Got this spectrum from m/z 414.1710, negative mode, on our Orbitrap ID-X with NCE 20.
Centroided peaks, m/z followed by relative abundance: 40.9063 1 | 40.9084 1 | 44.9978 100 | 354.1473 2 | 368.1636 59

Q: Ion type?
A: [M+HCOO]-
Q: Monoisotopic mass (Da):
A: 369.1722
Q: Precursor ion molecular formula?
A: C18H28N3O6S-
Q: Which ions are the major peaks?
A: 368.1636 C17H26N3O4S-
Q: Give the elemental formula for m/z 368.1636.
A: C17H26N3O4S-
Q: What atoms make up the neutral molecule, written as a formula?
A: C17H27N3O4S
Q: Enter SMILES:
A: S(=O)(=O)(CC)c1cc(C(=O)NCC2CCCN2CC)c(OC)cc1N
Q: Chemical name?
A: amisulpride
